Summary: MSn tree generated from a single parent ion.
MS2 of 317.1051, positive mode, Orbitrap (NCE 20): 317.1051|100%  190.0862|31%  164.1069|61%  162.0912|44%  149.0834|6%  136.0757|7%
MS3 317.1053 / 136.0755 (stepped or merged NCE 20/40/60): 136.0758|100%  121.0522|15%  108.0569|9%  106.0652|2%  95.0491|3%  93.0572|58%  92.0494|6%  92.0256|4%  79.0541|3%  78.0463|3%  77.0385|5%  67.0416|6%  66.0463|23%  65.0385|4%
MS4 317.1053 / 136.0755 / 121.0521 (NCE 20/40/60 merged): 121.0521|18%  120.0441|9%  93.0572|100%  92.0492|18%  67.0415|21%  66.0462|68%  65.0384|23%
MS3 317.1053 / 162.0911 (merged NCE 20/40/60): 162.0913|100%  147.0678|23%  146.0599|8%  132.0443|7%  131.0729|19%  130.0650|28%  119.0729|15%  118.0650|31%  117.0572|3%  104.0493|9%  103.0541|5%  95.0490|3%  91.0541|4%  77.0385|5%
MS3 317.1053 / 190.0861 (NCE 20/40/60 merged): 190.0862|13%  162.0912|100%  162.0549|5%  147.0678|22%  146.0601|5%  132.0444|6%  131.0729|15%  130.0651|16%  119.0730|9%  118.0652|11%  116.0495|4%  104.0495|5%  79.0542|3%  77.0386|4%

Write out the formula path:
C17H18ClN2O2+, minus C9H8ClNO gives C8H10NO+, minus CH3 gives C7H7NO+
C17H18ClN2O2+, minus C7H6ClNO gives C10H12NO+
C17H18ClN2O2+, minus C6H6ClN gives C11H12NO2+
adduct: [M+H]+
formula: C17H17ClN2O2
smiles: COc1ccc2c(c1)CCCN2C(=O)Nc1ccc(Cl)cc1
